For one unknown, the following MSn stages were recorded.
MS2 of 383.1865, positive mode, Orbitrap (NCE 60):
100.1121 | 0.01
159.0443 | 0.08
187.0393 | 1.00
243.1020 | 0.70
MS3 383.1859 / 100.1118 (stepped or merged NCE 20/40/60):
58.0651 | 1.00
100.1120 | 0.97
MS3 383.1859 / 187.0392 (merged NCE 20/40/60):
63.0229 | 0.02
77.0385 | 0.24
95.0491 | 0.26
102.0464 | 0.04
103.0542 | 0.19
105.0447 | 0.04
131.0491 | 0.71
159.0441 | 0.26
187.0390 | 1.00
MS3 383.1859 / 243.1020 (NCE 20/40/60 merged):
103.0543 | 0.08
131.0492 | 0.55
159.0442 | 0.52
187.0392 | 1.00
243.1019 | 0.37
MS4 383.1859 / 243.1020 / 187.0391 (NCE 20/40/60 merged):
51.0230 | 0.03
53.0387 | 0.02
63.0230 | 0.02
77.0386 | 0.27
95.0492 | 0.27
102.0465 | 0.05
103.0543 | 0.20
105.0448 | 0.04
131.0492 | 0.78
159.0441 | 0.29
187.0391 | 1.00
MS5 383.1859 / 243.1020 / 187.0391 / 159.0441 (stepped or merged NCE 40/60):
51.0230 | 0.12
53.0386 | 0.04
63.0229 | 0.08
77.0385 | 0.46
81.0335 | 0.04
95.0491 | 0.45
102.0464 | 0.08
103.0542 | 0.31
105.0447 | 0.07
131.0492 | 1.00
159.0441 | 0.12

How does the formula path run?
C23H27O5+, minus C12H20O2 gives C11H7O3+
C23H27O5+, minus C8H12O2 gives C15H15O3+, minus C4H8 gives C11H7O3+, minus CO gives C10H7O2+
Adduct	[M+H]+
Formula	C23H26O5
Smiles	CC1(C)CC(=O)C2=C(C1)OC1=C(C(=O)CC(C)(C)C1)C2c1ccc(O)cc1O
